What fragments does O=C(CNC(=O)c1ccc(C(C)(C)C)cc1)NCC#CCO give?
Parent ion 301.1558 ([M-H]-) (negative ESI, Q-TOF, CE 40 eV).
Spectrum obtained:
82.0304 33
84.0457 6
94.0302 16
106.0309 9
133.0393 8
133.1014 37
156.0825 21
157.0888 51
162.1006 9
172.1124 100
173.1076 8
176.1061 32
190.1221 10
216.1034 94
265.1343 3
